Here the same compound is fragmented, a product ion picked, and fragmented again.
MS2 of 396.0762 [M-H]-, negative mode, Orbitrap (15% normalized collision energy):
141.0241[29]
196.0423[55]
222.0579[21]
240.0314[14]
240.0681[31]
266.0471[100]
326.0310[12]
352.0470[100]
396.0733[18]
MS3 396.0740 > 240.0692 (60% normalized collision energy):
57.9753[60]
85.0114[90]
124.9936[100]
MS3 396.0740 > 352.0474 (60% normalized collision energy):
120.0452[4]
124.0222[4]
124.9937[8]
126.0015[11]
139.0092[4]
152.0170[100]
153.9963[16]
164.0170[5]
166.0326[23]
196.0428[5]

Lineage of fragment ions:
C17H18NO8S- -(C6H4O5)-> C11H14NO3S-
C17H18NO8S- -(C2H4O)-> C15H14NO7S-
- Which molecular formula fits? C17H19NO8S
- Can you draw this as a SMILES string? Cc1oc(=O)oc1COC(=O)C1=C(C2CCCO2)SC2C(C(C)O)C(=O)N12
